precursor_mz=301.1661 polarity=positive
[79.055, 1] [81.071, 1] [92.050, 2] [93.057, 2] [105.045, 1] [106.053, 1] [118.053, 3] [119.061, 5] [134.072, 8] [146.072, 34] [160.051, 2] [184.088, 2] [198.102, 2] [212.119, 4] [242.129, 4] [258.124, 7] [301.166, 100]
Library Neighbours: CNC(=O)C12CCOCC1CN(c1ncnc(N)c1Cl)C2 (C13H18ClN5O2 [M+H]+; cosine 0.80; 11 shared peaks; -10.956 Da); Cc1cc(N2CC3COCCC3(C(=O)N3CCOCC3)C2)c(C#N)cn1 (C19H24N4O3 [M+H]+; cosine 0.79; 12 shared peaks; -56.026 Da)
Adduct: [M+H]+
Candidate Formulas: C16H20N4O2 (+0.7 ppm), C12H25FO7 (+1.3 ppm), C15H24O6 (+5.1 ppm), C13H26F2O3S (+5.8 ppm), C9H25N4O5P (+8.6 ppm); 27 CHNOPSFCl formulas within 10 ppm
Formula: C16H20N4O2
Fragments: 258.124 C14H16N3O2+, 212.119 C13H14N3+, 146.072 C8H8N3+, 134.072 C7H8N3+, 119.061 C7H7N2+
Groups: amide, nitrile, pyridine, pyrrolidine
Smiles: CNC(=O)C12CCOCC1CN(c1cc(C)ncc1C#N)C2
Name: 2-(5-cyano-2-methylpyridin-4-yl)-N-methyl-octahydropyrano[3,4-c]pyrrole-7a-carboxamide
Instrument: Bruker timsTOF Pro 2
Collision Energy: 20/40/60 eV combined
Ccs: 176.3
